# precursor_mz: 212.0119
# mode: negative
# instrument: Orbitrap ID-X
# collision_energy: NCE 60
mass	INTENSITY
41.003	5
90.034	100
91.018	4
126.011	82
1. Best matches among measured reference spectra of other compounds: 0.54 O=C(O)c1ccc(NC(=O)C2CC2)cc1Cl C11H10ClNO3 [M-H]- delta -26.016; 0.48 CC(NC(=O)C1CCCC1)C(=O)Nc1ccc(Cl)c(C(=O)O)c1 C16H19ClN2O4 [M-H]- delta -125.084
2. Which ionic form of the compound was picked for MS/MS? [M-H]-
3. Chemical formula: C9H8ClNO3
4. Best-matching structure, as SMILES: CC(=O)Nc1c(Cl)cccc1C(=O)O
